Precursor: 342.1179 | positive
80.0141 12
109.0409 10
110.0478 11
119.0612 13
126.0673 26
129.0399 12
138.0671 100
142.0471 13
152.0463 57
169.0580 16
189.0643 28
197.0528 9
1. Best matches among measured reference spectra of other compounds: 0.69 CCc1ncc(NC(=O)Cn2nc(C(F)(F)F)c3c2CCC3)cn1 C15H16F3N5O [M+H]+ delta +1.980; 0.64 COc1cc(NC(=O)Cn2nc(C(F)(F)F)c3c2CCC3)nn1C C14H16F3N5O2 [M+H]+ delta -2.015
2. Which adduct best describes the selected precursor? [M+H]+
3. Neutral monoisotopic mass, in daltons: 341.1100
4. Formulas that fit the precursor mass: C15H19NO8 (-1.3 ppm), C11H15F4N5O3 (-1.4 ppm), C14H14F3N5O2 (+1.9 ppm); 67 CHNOPSFCl formulas within 10 ppm
5. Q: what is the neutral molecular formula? C14H14F3N5O2
6. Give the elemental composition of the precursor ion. C14H15F3N5O2+
7. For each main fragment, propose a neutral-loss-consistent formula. 189.0643 C8H8F3N2+; 152.0463 C6H6N3O2+
8. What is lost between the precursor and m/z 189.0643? C6H7N3O2
9. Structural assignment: Cn1nc(NC(=O)Cn2nc(C(F)(F)F)c3c2CCC3)ccc1=O
10. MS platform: Bruker timsTOF Pro 2
11. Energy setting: 60 eV
12. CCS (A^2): 180.5
